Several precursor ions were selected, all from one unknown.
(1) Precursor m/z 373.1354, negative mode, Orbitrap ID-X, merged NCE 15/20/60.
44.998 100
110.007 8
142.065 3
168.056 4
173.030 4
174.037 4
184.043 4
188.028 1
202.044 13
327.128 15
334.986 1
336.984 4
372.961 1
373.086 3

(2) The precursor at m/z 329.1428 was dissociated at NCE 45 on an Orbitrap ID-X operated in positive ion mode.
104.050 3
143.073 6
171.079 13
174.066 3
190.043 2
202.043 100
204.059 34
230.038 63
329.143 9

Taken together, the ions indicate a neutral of 328.1372 from 373.1354 as [M+HCOO]-; 328.1355 from 329.1428 as [M+H]+.
Predicted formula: C17H20N4OS. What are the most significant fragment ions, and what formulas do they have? from the [M+H]+ precursor, 230.038 C11H8N3OS+; 204.059 C10H10N3S+; 202.043 C10H8N3S+. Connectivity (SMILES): O=C(CSc1ccc(-c2ccncc2)nn1)NC1CCCCC1.
